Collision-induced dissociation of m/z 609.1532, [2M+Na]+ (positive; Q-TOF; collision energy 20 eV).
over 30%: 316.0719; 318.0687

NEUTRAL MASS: 293.0819
FORMULA: C15H16ClNO3
